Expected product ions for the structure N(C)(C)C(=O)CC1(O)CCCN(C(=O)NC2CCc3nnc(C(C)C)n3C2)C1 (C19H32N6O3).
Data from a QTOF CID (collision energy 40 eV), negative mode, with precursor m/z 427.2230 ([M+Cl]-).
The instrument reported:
strong (>30%): 205.110 304.177
medium (5-30%): 162.105 205.101
weak (<5%): 373.234
Collision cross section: 207.3
